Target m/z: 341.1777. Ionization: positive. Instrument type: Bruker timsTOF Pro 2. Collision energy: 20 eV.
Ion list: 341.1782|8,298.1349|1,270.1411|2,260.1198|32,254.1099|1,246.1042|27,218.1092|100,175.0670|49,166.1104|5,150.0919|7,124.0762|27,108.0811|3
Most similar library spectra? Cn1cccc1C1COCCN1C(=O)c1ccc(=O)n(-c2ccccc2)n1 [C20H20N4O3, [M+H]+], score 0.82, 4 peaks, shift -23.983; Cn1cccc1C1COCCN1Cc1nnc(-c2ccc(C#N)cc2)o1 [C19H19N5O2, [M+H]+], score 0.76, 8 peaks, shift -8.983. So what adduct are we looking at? [M+H]+. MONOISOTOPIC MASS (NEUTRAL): 340.1699. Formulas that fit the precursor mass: C11H23ClF2N8 (+0.6 ppm), C19H21FN4O (+1.4 ppm), C11H22F2N6O4 (+9.9 ppm); 44 CHNOPSFCl formulas within 10 ppm. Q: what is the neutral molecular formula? C19H21FN4O. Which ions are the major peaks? 260.1198 C14H15FN3O+, 218.1092 C12H13FN3+, 175.0670 C10H8FN2+. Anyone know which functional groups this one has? tertiary amine; benzene ring; morpholine; pyrazole; aryl fluoride. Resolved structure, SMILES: Cn1cccc1C1COCCN1Cc1ccn(-c2ccccc2F)n1.
